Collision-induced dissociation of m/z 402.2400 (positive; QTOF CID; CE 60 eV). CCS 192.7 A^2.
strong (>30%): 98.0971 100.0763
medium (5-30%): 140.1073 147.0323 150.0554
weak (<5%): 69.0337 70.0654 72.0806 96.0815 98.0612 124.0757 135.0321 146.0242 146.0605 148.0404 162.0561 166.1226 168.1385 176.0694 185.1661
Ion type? [M+H]+. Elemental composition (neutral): C22H31N3O4. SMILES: COc1cc(C#N)ccc1OCCCC(=O)N1CCCC(CN2CCOCC2)C1.
